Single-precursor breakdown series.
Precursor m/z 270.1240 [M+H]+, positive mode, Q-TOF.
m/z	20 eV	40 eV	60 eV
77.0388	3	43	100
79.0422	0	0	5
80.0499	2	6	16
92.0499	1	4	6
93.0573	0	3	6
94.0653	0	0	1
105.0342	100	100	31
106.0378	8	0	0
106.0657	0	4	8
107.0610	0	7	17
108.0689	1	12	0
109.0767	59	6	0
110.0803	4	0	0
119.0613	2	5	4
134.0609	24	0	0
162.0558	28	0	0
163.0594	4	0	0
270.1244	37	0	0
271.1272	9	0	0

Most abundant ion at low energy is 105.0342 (C7H5O+); at high energy it is 77.0388 (C6H5+).
- Write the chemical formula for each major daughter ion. 162.0558 C9H8NO2+, 134.0609 C8H8NO+, 109.0767 C6H9N2+, 108.0689 C6H8N2+, 107.0610 C6H7N2+, 105.0342 C7H5O+, 80.0499 C5H6N+, 77.0388 C6H5+
- Anyone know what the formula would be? C15H15N3O2
- Compound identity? 2-(phenylformamido)-N-[(pyridin-4-yl)methyl]acetamide
- Canonical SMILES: O=C(CNC(=O)c1ccccc1)NCc1ccncc1
